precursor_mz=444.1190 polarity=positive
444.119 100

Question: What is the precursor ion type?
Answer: [M+H]+
Question: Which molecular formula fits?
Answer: C24H17N3O6
Question: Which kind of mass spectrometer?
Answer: Orbitrap ID-X
Question: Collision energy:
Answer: NCE 20
